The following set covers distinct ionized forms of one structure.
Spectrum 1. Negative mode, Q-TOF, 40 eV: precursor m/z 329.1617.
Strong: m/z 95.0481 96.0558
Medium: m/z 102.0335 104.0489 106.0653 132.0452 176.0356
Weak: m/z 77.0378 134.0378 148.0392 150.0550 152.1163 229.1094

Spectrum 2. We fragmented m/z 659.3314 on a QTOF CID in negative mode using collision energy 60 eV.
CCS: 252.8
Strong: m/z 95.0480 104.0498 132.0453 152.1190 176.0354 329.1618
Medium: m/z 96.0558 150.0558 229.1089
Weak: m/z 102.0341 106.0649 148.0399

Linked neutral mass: 330.1690 from 329.1617 as [M-H]-, 330.1693 from 659.3314 as [2M-H]-
- Top-ranked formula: C17H22N4O3
- Annotate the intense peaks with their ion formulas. from the [2M-H]- precursor, 329.1618 C17H21N4O3-; 176.0354 C9H6NO3-; 152.1190 C8H14N3-; 132.0453 C8H6NO-; 104.0498 C7H6N-
- Proposed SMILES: CCC(C)n1ncc(NC(=O)NCc2cccc(C(=O)O)c2)c1C
